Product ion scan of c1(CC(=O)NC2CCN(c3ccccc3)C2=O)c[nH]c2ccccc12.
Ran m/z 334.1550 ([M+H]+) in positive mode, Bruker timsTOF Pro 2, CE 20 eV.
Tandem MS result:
- major (over 30%): 177.1029 [C10H13N2O+], 130.0654 [C9H8N+]
- moderate (5 to 30%): 334.1553 [C20H20N3O2+], 158.0604 [C10H8NO+], 106.0654 [C7H8N+]
Collision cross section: 181.4
